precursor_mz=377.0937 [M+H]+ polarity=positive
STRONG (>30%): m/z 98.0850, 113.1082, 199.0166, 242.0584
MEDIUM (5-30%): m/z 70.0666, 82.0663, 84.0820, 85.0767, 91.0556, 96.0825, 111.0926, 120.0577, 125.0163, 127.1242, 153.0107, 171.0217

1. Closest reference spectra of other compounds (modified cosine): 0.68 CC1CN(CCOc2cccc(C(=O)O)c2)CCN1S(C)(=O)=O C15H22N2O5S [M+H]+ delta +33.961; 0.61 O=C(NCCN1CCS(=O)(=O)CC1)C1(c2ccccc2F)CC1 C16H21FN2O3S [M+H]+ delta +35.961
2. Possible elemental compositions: C14H13FN8O2S (-0.5 ppm), C15H21ClN2O5S (+1.2 ppm), C13H15ClF6N4 (-6.7 ppm); 163 CHNOPSFCl formulas within 10 ppm
3. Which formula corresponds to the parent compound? C15H21ClN2O5S
4. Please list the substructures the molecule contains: carboxylic acid, tertiary amine, sulfonamide, benzene ring, piperazine, aryl chloride
5. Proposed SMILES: CC1CN(CCOc2ccc(C(=O)O)cc2Cl)CCN1S(C)(=O)=O
6. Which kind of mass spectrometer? Bruker timsTOF Pro 2
7. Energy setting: 60 eV
8. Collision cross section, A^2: 185.4
